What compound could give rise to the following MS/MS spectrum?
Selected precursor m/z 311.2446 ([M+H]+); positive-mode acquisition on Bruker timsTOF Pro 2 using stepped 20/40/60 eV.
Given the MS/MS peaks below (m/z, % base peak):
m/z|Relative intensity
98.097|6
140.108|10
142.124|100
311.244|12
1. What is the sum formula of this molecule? C16H30N4O2
2. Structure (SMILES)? CN(Cc1noc(C(C)(C)C)n1)CC1CCN(CCO)CC1
